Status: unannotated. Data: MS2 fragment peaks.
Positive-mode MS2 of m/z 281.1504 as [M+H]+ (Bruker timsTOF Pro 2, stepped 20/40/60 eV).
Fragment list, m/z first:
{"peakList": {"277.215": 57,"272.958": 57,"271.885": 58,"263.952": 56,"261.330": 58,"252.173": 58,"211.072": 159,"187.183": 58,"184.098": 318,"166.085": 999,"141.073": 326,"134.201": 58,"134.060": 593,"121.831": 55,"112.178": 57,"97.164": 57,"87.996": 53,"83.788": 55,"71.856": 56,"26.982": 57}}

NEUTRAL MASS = 280.1423
FRAGMENTS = 134.060 C8H8NO+
FORMULA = C14H20N2O4
RDBE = 6
SMILES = CCC(CC)c1cc(C(=O)N(CC(=O)O)C2CC2)on1
